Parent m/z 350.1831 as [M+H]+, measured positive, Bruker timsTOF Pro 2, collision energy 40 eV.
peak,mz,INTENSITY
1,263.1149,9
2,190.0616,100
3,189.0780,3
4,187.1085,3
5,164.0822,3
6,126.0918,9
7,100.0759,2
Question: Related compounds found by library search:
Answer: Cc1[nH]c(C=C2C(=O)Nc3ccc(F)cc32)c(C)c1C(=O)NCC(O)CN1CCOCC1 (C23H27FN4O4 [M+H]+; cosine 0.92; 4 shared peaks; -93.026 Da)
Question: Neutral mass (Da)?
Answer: 349.1750
Question: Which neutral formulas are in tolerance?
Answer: C9H20F5N9 (-1.0 ppm), C17H19N9 (-1.5 ppm), C16H23N5O4 (+2.3 ppm), C14H20FN9O (-4.8 ppm); 34 CHNOPSFCl formulas within 10 ppm
Question: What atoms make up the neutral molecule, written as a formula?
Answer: C16H23N5O4
Question: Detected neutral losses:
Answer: C4H9NO (morpholine) to 263.1149
Question: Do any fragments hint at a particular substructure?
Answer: 100.0759 = methylene-morpholinium
Question: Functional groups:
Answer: amide; alcohol; methoxy; tertiary amine; morpholine; imidazole
Question: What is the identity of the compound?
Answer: N-[2-hydroxy-3-(morpholin-4-yl)propyl]-6-methoxy-2-methylimidazo[1,2-b]pyridazine-3-carboxamide
Question: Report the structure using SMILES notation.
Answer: COc1ccc2nc(C)c(C(=O)NCC(O)CN3CCOCC3)n2n1
